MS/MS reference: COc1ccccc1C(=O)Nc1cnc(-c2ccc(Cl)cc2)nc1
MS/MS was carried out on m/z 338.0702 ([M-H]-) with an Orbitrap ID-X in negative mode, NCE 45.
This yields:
+++ [>30%]: 230.012 [C11H5ClN3O-] 278.048 [C16H9ClN3-] 338.069 [C18H13ClN3O2-]
++ [5-30%]: 41.998 [CNO-] 125.071 204.032 [C10H7ClN3-] 306.043 [C17H9ClN3O-] 322.037 [C17H9ClN3O2-]
+ [<5%]: 176.014 202.016 [C10H5ClN3-] 205.017 287.069 [C17H9N3O2-] 294.043 [C16H9ClN3O-]
